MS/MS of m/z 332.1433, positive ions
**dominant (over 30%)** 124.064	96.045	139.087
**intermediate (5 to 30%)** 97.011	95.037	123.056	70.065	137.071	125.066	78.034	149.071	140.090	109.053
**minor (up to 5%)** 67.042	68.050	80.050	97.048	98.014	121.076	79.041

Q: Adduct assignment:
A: [M+H]+
Q: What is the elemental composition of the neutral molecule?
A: C17H21N3O2S
Q: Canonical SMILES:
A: CN(C)c1ncccc1OC1CCN(C(=O)Cc2cccs2)C1
Q: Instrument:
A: Bruker timsTOF Pro 2
Q: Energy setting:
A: 60 eV
Q: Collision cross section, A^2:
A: 167.4
